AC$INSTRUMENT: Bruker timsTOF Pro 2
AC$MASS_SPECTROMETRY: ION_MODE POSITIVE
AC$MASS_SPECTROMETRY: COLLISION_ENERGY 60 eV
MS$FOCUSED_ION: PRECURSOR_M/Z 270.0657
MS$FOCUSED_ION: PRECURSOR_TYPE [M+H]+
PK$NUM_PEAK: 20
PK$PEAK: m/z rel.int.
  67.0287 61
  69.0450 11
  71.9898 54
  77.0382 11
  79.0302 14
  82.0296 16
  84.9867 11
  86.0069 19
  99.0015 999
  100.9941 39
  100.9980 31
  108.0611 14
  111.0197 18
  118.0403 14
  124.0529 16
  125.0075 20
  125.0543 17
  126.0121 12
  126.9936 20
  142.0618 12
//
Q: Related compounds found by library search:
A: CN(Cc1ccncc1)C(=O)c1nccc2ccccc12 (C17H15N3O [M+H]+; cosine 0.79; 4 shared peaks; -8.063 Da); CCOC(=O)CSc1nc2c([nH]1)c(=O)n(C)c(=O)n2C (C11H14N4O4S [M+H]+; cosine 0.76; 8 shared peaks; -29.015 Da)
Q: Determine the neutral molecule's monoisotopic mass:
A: 269.0583
Q: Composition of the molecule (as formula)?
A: C9H11N5O3S
Q: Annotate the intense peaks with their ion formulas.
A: 71.9898 C2H2NS+
Q: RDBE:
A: 7
Q: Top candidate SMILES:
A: Cn1c(=O)c2[nH]c(SCC(N)=O)nc2n(C)c1=O
Q: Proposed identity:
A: 2-[(1,3-dimethyl-2,6-dioxo-2,3,6,7-tetrahydro-1H-purin-8-yl)sulfanyl]acetamide
